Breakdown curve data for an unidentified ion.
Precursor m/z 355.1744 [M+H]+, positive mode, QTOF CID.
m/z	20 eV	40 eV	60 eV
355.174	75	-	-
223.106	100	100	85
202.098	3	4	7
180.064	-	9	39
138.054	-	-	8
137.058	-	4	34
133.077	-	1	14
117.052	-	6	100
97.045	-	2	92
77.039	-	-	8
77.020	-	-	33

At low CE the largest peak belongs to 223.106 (C9H14F3N2O+); by high CE, 117.052 (C6H7F2+) is largest.
FRAGMENTS: 223.106 C9H14F3N2O+, 180.064 C7H9F3NO+, 137.058 C6H8F3+, 117.052 C6H7F2+, 97.045 C6H6F+, 77.020 C3H3F2+
FORMULA: C17H21F3N4O
SMILES: Cc1nc2ccccc2n1CCNC(=O)N1CCCC(C(F)(F)F)C1
